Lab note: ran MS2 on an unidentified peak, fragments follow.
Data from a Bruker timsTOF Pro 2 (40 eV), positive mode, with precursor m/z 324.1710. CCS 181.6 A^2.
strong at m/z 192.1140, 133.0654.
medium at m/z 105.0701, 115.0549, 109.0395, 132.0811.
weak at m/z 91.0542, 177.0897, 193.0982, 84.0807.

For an [M+H-H2O]+ ion, the uncharged species has mass 324.1710 + 17.0033 = 341.1743 Da.
Within 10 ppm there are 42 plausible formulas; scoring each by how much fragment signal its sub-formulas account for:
C19H23N3O3 +1.0 ppm, 100%
C16H24FN3O4 -2.3 ppm, 100%
C14H24ClN7O +3.5 ppm, 100%
C13H24N7O2P +4.0 ppm, 100%
C12H20FN9O2 +5.5 ppm, 100%
Equal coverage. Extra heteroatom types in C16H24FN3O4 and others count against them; C19H23N3O3 stands (+1.0 ppm, RDBE 10).
MS2 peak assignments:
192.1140 C10H14N3O+, loss of C9H8O
133.0654 C9H9O+, loss of C10H13N3O
115.0549 C9H7+, loss of C10H15N3O2
109.0395 C5H5N2O+, loss of C14H17NO
105.0701 C8H9+, loss of C11H13N3O2
Annotation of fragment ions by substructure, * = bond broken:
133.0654 *C1c2ccccc2CC1O
115.0549 *C1Cc2ccccc2C1*
109.0395 *c1nc(C)c(*)c(=O)[nH]1
Name: 2-tert-butyl-N-(2-hydroxy-2,3-dihydro-1H-inden-1-yl)-4-methyl-6-oxo-1,6-dihydropyrimidine-5-carboxamide; Formula: C19H23N3O3; SMILES: Cc1nc(C(C)(C)C)[nH]c(=O)c1C(=O)NC1c2ccccc2CC1O
